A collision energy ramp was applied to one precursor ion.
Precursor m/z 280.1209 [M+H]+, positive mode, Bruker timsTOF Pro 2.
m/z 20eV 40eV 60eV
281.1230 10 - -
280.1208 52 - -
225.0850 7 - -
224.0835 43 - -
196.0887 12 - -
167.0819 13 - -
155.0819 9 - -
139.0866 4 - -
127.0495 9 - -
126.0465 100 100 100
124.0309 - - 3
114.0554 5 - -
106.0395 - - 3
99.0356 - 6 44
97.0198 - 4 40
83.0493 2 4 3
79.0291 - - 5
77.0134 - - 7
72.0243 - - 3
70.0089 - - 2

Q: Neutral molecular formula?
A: C12H14FN5O2
Q: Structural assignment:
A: Cc1noc(C2OCCC2CNc2ncc(F)cn2)n1
